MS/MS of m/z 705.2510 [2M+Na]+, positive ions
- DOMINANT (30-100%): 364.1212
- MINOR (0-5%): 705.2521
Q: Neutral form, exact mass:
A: 341.1310
Q: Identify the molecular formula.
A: C17H19N5OS
Q: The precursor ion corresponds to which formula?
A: C34H38N10NaO2S2+
Q: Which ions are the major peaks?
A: 364.1212 C17H19N5NaOS+
Q: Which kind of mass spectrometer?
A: Bruker timsTOF Pro 2
Q: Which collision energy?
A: 20/40/60 eV combined
Q: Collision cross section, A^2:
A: 266.2
